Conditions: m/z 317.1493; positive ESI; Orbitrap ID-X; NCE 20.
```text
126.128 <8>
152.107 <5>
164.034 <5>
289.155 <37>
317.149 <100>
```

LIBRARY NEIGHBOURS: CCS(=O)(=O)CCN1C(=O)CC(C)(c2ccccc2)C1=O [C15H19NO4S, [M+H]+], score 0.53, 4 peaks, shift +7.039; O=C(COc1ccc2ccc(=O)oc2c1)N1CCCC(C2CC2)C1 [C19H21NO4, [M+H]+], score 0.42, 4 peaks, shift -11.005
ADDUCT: [M+H]+
CANDIDATE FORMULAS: C17H20N2O4 (-0.9 ppm), C9H24N4O6S (+1.2 ppm), C12H21ClN6O2 (+1.8 ppm), C14H21FN2O5 (-4.5 ppm); 22 CHNOPSFCl formulas within 5 ppm
FORMULA: C17H20N2O4
FRAGMENTS: 289.155 C16H21N2O3+; 164.034 C8H6NO3+; 152.107 C9H14NO+; 126.128 C8H16N+
SMILES: c1(N2C(=O)CC(N3CCC(C)CC3)C2=O)ccc2c(c1)OCO2
